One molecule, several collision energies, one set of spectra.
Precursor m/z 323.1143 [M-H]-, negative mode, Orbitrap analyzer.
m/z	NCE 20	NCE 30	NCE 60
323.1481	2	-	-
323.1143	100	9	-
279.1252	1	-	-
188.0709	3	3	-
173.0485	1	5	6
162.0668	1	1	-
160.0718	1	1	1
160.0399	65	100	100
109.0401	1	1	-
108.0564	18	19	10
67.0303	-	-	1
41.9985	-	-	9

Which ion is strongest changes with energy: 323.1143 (C17H15N4O3-) at the low end, 160.0399 (C9H6NO2-) at the high end.
{"fragments": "160.0399 C9H6NO2-; 108.0564 C5H6N3-", "formula": "C17H16N4O3", "smiles": "c1cnc(C)nc1NC(=O)C(C)N1C(=O)c2ccc(C)cc2C1=O"}
